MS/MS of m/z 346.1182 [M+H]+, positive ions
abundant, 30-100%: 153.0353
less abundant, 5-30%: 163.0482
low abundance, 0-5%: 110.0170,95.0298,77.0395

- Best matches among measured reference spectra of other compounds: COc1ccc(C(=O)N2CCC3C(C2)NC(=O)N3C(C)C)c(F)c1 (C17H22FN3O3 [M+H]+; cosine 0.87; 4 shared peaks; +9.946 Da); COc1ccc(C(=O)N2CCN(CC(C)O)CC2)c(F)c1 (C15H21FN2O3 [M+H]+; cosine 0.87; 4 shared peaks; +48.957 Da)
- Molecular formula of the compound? C15H15F4N3O2
- Structure, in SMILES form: COc1ccc(C(=O)N(C)Cc2nccn2CC(F)(F)F)c(F)c1
- Instrument: Bruker timsTOF Pro 2
- Energy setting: 40 eV
- Collision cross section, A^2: 173.7
